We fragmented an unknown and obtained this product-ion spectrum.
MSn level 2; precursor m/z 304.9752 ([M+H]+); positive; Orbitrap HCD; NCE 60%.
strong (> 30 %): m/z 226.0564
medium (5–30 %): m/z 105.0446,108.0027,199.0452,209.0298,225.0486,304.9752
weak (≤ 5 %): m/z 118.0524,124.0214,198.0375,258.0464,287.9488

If [M+H]+ is correct, the neutral compound is 304.9752 - 1.0073 = 303.9679 Da.
Elemental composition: C13H9BrN2S, +3.1 ppm, RDBE 10.
Product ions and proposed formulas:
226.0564 C13H10N2S+, loss of a bromine radical (Br)
225.0486 C13H9N2S+, loss of hydrogen bromide (BrH)
209.0298 C13H7NS+, loss of BrH3N
Formula C13H9BrN2S - structure Nc1ccc(-c2nc3ccc(Br)cc3s2)cc1.
